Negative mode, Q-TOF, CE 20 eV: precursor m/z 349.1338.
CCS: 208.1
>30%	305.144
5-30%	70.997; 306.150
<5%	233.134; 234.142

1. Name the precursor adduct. [M-H]-
2. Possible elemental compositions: C16H22N4O3S (-0.5 ppm), C15H27Cl2F3O (+5.6 ppm), C16H27FO3S2 (+7.2 ppm); 71 CHNOPSFCl formulas within 10 ppm
3. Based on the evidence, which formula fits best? C16H22N4O3S
4. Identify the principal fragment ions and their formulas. 305.144 C15H21N4OS-
5. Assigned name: 2-{1-[2-(1-ethyl-3,5-dimethyl-1H-pyrazol-4-yl)acetamido]ethyl}-4-methyl-1,3-thiazole-5-carboxylic acid
6. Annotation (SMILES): CCn1nc(C)c(CC(=O)NC(C)c2nc(C)c(C(=O)O)s2)c1C
